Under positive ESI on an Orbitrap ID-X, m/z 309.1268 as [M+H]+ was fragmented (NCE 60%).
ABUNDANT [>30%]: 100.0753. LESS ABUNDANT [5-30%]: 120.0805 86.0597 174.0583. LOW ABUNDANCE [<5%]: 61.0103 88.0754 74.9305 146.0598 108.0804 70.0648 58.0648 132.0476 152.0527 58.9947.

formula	C15H20N2O3S
name	N-(4-methylphenyl)-2-{[2-(4-morpholinyl)-2-oxoethyl]sulfanyl}acetamide
smiles	Cc1ccc(NC(=O)CSCC(=O)N2CCOCC2)cc1
